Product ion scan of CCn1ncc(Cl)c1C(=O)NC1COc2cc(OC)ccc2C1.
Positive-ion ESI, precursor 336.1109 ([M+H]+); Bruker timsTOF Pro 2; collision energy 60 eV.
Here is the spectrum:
over 30%:
103.055; 128.986; 105.071; 135.081; 77.039; 79.055; 91.055; 103.006
5 to 30%:
120.058; 163.076; 137.060; 147.045
Ion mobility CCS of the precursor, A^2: 180.0
